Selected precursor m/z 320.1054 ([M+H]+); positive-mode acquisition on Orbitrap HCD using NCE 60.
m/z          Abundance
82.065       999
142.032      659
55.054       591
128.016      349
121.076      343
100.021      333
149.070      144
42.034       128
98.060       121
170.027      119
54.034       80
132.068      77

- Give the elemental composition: C15H17N3O3S
- Molecular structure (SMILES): N(C(=O)CSc1nc(C)c(C)o1)c1ccc(NC(C)=O)cc1
